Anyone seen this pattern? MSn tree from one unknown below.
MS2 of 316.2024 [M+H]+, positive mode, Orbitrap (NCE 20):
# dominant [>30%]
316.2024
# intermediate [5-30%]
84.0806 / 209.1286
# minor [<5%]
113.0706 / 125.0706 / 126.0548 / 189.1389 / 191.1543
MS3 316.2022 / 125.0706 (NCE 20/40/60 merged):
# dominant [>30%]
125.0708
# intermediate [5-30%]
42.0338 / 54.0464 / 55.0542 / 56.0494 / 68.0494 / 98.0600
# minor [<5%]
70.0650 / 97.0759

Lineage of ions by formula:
C18H26N3O2+, minus C12H17NO gives C6H9N2O+
Elemental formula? C18H25N3O2
Assigned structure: CN(c1ccccc1)C1CCN(C(=O)C2CCNC(=O)C2)CC1
